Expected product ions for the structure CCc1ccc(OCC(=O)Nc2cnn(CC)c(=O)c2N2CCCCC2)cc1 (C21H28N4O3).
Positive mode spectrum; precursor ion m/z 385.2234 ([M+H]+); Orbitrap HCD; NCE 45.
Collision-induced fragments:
221.140:100 182.092:60 84.081:54 245.140:45 135.080:39 223.155:22 193.108:18 167.093:18
